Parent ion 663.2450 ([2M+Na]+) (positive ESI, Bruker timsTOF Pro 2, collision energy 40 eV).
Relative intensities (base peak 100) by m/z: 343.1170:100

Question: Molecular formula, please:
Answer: C18H16N4O2
Question: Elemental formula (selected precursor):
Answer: C36H32N8NaO4+
